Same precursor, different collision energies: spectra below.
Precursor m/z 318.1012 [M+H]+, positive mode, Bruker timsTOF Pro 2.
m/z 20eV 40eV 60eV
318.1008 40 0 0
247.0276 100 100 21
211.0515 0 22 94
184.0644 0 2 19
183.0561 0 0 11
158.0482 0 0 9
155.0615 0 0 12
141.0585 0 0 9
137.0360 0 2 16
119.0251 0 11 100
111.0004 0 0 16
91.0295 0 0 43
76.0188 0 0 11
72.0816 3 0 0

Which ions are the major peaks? 247.0276 C12H8ClN2O2+; 183.0561 C11H7N2O+; 111.0004 C6H4Cl+; 91.0295 C5H3N2+; 76.0188 C5H2N+
What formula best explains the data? C16H16ClN3O2
Annotated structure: C1CCCN1C(=O)Nc1ccnc(Oc2ccccc2Cl)c1
Compound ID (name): N-[2-(2-chlorophenoxy)pyridin-4-yl]pyrrolidine-1-carboxamide
